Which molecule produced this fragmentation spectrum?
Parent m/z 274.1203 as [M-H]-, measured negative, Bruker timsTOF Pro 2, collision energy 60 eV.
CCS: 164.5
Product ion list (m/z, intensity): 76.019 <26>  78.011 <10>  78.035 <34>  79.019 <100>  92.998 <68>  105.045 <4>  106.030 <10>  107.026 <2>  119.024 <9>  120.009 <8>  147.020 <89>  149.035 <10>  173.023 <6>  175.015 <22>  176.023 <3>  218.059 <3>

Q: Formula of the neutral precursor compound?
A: C14H17N3O3
Q: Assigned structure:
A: Cc1oc2nc[nH]c(=O)c2c1C(=O)NC(C)CC1CC1
Q: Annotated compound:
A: N-(1-cyclopropylpropan-2-yl)-6-methyl-4-oxo-3H,4H-furo[2,3-d]pyrimidine-5-carboxamide
